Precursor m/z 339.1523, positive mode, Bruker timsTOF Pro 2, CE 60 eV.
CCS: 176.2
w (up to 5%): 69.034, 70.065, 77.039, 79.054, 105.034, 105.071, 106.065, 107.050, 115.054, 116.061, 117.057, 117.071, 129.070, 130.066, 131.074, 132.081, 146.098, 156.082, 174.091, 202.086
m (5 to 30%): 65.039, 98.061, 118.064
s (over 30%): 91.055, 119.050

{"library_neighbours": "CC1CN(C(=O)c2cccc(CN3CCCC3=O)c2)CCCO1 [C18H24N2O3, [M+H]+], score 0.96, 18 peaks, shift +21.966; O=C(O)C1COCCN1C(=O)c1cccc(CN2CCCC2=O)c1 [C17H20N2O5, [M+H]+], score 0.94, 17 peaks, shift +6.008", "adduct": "[M+H]+", "candidate_formulas": "C17H20F2N2O3 (+2.4 ppm), C20H19FN2O2 (+5.8 ppm), C16H28ClFO2S (-9.6 ppm); 51 CHNOPSFCl formulas within 10 ppm", "formula": "C17H20F2N2O3", "smiles": "C1CC(=O)N(Cc2cccc(C(=O)N3CCC(OC(F)F)C3)c2)C1"}
